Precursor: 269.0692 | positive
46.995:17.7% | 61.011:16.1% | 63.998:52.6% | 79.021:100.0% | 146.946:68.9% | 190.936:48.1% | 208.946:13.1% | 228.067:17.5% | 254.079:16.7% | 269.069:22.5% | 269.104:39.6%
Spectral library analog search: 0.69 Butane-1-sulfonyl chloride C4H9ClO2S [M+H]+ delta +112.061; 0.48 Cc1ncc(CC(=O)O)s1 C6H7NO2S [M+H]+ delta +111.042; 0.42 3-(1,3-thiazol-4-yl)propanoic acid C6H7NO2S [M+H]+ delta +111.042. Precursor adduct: [M+Na]+. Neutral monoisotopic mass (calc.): 246.0805. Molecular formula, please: C13H11FN2O2. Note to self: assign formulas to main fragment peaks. 228.067 C11H10FN2NaO+. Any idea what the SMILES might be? O=C(O)c1nn(-c2cccc(F)c2)c2c1CCC2. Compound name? 1-(3-fluorophenyl)-1H,4H,5H,6H-cyclopenta[c]pyrazole-3-carboxylic acid. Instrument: Orbitrap ID-X, MSn scans merged into one pseudo-MS2. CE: merged NCE 20/30/40/60.
